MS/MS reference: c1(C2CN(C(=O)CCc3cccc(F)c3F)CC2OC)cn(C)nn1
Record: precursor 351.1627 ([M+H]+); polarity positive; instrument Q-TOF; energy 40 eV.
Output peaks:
183.1248 / 100; 108.0690 / 98; 141.0520 / 88 [C8H7F2+]; 126.0922 / 49 [C7H12NO+]; 94.0657 / 37; 82.0657 / 25 [C5H8N+]; 111.0687 / 20; 123.0920 / 18; 96.0812 / 14 [C6H10N+]; 124.0767 / 13; 107.0609 / 12 [C6H7N2+]; 151.0988 / 11
CCS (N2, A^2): 167.3
